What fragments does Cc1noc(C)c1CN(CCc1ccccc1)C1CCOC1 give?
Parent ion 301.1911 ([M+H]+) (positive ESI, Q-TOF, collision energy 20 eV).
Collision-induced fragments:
  68.049 | 8 C4H6N+
  105.070 | 3 C8H9+
  110.060 | 100 C6H8NO+
  190.123 | 6 C12H16NO+
  192.139 | 50 C12H18NO+
  301.190 | 6 C18H25N2O2+
